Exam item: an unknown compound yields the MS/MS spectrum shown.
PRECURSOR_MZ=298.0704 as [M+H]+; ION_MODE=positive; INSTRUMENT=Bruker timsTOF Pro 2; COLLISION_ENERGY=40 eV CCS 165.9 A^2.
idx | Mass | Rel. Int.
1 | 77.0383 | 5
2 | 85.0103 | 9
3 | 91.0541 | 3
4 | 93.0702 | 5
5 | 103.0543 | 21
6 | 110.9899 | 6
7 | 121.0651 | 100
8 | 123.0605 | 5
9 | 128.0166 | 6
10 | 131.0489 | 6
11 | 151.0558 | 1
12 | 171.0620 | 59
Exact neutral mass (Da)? 297.0635. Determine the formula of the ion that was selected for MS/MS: C14H14F2NO2S+. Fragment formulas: 171.0620 C9H9F2O+, 131.0489 C9H7O+, 128.0166 C5H6NOS+, 121.0651 C8H9O+, 110.9899 C5H3OS+, 103.0543 C8H7+, 93.0702 C7H9+, 85.0103 C4H5S+. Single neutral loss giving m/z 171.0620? C5H5NOS. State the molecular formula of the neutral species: C14H13F2NO2S. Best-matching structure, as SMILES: CC(NC(=O)c1ccsc1)c1ccc(OC(F)F)cc1.
